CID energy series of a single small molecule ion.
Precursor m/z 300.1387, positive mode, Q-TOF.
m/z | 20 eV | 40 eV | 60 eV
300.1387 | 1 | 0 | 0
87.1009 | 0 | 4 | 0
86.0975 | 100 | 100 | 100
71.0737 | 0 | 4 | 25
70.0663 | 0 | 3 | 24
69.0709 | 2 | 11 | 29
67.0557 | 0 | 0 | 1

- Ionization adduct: [M+H]+
- Which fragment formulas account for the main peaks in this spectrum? 86.0975 C5H12N+; 71.0737 C4H9N+; 70.0663 C4H8N+; 69.0709 C5H9+
- Formula: C13H21N3O3S
- What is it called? (2S)-2-amino-3,3-dimethyl-N-(3-methyl-5-sulfamoylphenyl)butanamide
- Enter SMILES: Cc1cc(NC(=O)C(N)C(C)(C)C)cc(S(N)(=O)=O)c1
